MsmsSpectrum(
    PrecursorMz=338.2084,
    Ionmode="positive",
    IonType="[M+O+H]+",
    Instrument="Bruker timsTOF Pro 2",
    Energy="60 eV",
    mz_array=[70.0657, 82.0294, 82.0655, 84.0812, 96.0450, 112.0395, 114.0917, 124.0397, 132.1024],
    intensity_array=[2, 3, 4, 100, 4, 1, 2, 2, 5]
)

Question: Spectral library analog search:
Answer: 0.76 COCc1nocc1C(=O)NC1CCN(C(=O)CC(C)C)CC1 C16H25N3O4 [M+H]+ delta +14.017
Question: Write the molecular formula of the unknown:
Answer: C17H27N3O3
Question: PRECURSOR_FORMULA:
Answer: C17H28N3O4+
Question: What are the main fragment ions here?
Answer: 96.0450 C5H6NO+; 84.0812 C5H10N+; 82.0655 C5H8N+; 82.0294 C4H4NO+
Question: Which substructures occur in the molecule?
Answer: amide; tertiary amine; piperidine; pyrrolidine
Question: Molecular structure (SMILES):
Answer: Cc1cc(CC(=O)N2CCC(OCCN3CCCC3)CC2)on1
Question: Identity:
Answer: 2-(3-methyl-1,2-oxazol-5-yl)-1-{4-[2-(pyrrolidin-1-yl)ethoxy]piperidin-1-yl}ethan-1-one
